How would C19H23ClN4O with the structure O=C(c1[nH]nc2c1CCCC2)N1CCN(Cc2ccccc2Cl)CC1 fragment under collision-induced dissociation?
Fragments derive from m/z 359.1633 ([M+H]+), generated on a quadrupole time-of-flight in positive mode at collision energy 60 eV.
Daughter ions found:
m_z = { 77.039, 89.039, 91.055, 94.066, 99.000, 121.040, 125.016, 148.088, 149.072 };
intensity = { 3.3, 6.3, 2.0, 2.7, 4.6, 4.4, 72.5, 6.5, 100.0 };
